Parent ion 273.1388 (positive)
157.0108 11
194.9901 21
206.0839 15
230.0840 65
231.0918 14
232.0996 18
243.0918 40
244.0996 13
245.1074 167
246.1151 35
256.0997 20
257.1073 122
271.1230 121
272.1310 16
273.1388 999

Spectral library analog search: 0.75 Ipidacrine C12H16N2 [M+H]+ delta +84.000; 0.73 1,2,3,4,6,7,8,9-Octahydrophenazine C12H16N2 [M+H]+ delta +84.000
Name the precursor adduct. [M+H]+
Neutral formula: C19H16N2
Assigned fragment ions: 257.1073 C18H13N2+; 246.1151 C17H14N2+; 245.1074 C17H13N2+; 243.0918 C17H11N2+; 230.0840 C16H10N2+
Biosynthetic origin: Alkaloids > Tryptophan alkaloids
Best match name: Sempervirene
Output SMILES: c1ccc2c3ccn4cc5c(cc4c-3nc2c1)CCCC5
Which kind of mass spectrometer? Orbitrap ID-X
Collision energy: stepped or merged NCE 20/60/75
